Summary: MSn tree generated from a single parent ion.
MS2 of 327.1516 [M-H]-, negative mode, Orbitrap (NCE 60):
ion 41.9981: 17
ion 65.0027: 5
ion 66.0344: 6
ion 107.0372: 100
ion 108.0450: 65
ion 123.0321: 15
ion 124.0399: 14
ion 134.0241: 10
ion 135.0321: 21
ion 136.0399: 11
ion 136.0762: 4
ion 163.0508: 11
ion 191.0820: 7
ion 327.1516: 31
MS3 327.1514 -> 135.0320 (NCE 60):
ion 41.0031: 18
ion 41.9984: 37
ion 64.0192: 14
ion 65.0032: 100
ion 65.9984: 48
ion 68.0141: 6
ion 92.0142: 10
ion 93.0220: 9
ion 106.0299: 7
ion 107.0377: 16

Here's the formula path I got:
C19H20FN2O2- -(C12H15FN)-> C7H5NO2-
Q: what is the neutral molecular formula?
C19H21FN2O2
Suggested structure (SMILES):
c1cc(C2CCCN(C(=O)c3c[nH]c(=O)cc3C)CC2)ccc1F
